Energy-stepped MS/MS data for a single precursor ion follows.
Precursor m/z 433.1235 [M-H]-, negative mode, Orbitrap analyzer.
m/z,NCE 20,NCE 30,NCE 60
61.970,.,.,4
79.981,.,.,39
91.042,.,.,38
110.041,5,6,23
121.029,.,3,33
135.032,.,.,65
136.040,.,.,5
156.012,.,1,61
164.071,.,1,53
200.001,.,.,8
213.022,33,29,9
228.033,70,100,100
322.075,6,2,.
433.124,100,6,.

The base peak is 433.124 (C21H22FN2O5S-) when the collision energy is low and 228.033 (C9H10NO4S-) when it is high.
1. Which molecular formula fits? C21H23FN2O5S
2. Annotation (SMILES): CCOC(=O)c1cccc(S(=O)(=O)N2CCC(C(=O)Nc3ccc(F)cc3)CC2)c1
